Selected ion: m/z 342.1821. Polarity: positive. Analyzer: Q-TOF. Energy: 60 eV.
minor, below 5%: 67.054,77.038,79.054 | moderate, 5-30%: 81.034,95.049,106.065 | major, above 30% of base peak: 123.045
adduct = [M+H]+
precursor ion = C19H24N3O3+
fragments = 123.045 C7H7O2+, 106.065 C7H8N+, 95.049 C6H7O+, 81.034 C5H5O+, 79.054 C6H7+, 77.038 C6H5+
formula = C19H23N3O3
rdbe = 10
smiles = CCc1ccnc(C(=O)N2CCN(C(=O)c3cc(C)oc3C)CC2)c1
